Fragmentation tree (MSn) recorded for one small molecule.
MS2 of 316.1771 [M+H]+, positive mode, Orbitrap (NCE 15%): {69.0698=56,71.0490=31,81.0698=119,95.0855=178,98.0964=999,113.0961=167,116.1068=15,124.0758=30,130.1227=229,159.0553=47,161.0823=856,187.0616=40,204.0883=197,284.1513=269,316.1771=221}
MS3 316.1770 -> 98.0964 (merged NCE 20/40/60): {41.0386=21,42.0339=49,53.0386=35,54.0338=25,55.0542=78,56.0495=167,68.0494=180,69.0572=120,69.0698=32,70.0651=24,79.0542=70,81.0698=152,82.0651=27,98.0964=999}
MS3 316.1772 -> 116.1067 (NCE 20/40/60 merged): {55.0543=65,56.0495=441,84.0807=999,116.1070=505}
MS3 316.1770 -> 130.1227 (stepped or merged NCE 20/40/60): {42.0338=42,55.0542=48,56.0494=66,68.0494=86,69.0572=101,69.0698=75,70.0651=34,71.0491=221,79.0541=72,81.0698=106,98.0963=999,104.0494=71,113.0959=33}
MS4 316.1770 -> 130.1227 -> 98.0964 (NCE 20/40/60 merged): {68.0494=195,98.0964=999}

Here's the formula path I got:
C16H22N5O2+ -(C10H10N4O2)-> C6H12N+
C16H22N5O2+ -(C10H8N4O)-> C6H14NO+
C16H22N5O2+ -(C9H6N4O)-> C7H16NO+ -(CH4O)-> C6H12N+
Formula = C16H21N5O2
Smiles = C1(CCOC)(CNC(=O)Nc2cccc(-n3ccnn3)c2)CC1
